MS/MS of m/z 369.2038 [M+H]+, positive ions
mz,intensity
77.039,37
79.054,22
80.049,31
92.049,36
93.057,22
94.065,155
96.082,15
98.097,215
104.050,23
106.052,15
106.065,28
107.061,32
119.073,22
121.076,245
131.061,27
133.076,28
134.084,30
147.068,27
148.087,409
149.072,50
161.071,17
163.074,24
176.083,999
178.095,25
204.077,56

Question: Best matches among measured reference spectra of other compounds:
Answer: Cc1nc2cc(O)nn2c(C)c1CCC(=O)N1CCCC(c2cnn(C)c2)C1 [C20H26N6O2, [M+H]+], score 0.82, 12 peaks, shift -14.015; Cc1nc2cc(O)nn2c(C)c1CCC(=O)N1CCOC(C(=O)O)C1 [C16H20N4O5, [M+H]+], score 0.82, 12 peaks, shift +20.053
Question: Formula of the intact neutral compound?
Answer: C19H24N6O2
Question: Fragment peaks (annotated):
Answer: 176.083 C9H10N3O+, 148.087 C8H10N3+, 121.076 C7H9N2+, 98.097 C6H12N+, 94.065 C6H8N+
Question: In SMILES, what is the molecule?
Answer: Cc1nc2cc(=O)[nH]n2c(C)c1CC(=O)N1CCC(Cn2cccn2)CC1
Question: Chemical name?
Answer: 5,7-dimethyl-6-(2-oxo-2-{4-[(1H-pyrazol-1-yl)methyl]piperidin-1-yl}ethyl)-1H,2H-pyrazolo[1,5-a]pyrimidin-2-one
Question: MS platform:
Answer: Bruker timsTOF Pro 2
Question: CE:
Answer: 60 eV
Question: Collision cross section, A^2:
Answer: 192.5
